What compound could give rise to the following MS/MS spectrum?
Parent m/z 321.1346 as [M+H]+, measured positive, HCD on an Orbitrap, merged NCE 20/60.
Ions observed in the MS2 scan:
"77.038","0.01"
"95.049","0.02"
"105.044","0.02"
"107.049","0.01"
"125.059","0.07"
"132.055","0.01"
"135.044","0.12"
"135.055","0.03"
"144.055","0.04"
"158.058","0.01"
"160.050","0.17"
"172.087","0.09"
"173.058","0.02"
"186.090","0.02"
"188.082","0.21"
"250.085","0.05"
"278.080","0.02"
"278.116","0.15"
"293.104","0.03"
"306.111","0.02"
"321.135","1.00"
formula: C18H16N4O2
smiles: CCn1cnc2ccc(-c3noc(-c4cccc(OC)c4)n3)cc21
name: 1-ETHYL-6-[5-(3-METHOXYPHENYL)-1,2,4-OXADIAZOL-3-YL]-1H-1,3-BENZODIAZOLE
